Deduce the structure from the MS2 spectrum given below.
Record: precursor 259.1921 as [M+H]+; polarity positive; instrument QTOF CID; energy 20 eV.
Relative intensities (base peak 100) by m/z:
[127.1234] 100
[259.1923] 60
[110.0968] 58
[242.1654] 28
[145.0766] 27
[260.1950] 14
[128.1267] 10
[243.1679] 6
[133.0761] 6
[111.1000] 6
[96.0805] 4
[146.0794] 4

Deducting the [M+H]+ adduct from the precursor gives 259.1921 - 1.0073 = 258.1848 Da.
How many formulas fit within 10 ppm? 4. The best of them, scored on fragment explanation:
C15H22N4 +1.5 ppm, 83%
C12H23FN4O -3.0 ppm, 60%
C14H27ClN2 -5.6 ppm, 60%
C14H26O4 +6.6 ppm, 0%
C15H22N4 (+1.5 ppm, RDBE 7) gives the best fit to the product ions.
Fragment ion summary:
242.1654 C15H20N3+, loss of ammonia (H3N)
145.0766 C9H9N2+, loss of C6H14N2
133.0761 C8H9N2+, loss of C7H14N2
127.1234 C7H15N2+, loss of C8H8N2
110.0968 C7H12N+, loss of C8H11N3
Output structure Cn1c(CN2CCC(CN)CC2)nc2ccccc21, formula C15H22N4.
